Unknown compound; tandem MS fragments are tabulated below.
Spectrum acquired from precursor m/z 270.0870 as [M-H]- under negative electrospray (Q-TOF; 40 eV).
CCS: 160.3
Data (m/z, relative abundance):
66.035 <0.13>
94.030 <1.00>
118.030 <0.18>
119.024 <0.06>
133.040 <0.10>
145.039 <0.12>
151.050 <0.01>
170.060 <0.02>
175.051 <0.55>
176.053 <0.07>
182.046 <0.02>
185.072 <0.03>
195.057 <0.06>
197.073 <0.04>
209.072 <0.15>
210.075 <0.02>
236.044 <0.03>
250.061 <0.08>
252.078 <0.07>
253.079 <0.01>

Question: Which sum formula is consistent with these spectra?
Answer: C14H13N3O3
Question: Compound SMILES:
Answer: CNC(=O)c1ccccc1NC(=O)c1cc[nH]c(=O)c1
